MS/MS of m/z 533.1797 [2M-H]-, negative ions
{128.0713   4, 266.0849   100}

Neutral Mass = 267.0929
Formula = C13H17NO3S
Fragments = 266.0849 C13H16NO3S-; 128.0713 C6H10NO2-
Smiles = CC(C(=O)N1CCC(C)(C(=O)O)C1)c1cccs1
Instrument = Bruker timsTOF Pro 2
Collision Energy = 20 eV
Ccs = 226.0
